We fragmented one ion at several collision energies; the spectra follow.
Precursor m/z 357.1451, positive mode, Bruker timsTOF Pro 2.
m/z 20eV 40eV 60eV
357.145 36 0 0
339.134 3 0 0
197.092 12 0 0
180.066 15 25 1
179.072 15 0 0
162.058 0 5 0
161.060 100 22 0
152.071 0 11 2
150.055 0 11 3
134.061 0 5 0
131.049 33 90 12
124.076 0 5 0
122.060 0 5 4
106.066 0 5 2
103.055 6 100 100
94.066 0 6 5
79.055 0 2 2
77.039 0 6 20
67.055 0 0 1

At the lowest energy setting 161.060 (C10H9O2+) is the base peak; at the highest, 103.055 (C8H7+) is.
Q: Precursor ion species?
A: [M+H]+
Q: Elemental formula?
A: C19H20N2O5
Q: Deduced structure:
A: O=C(NC1(c2ccc3c(c2)OCO3)CC1)c1coc(C2CCOCC2)n1
